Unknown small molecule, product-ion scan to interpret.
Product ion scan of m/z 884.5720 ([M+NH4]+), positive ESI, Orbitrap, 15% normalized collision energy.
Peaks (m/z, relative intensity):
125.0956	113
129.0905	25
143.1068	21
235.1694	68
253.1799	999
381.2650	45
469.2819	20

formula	C47H78O14
smiles	COC1CCC(OC2CC(C3(C)CCC4(CC(O)C(C)C(C(C)C=C(C)C(=O)C(C)CC(C)C(=O)O)O4)O3)OC3(OC(C4OC(O)(CO)C(C)CC4C)CC3C)C2C)OC1C
name	Dianemycin
main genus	Streptomyces
